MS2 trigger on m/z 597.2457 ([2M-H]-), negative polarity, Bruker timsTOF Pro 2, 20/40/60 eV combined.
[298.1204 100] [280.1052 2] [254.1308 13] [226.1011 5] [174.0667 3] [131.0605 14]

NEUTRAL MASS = 299.1270
FORMULA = C16H17N3O3
PRECURSOR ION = C32H33N6O6-
RDBE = 10
SMILES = C1(C2CC2NC(=O)c2ccc3nc(C)cn3c2)CC1C(=O)O
